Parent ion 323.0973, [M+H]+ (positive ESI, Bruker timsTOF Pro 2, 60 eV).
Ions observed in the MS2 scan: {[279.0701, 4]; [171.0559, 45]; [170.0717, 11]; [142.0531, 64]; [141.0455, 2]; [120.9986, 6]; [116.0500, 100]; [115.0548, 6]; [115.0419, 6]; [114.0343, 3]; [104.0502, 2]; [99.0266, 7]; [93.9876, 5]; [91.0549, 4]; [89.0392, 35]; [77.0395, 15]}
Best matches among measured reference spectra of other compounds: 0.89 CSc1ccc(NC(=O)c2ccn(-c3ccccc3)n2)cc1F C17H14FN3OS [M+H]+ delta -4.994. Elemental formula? C17H14N4OS. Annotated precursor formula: C17H15N4OS+. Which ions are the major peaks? 171.0559 C10H7N2O+; 170.0717 C10H8N3+; 142.0531 C9H6N2+; 120.9986 C6H3NS+; 77.0395 C6H5+. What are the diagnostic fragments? 77.0395 = phenyl. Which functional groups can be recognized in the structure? amide; nitrile; benzene ring; thiophene; pyrazole. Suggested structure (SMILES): CCc1cc(C#N)c(NC(=O)c2ccn(-c3ccccc3)n2)s1.
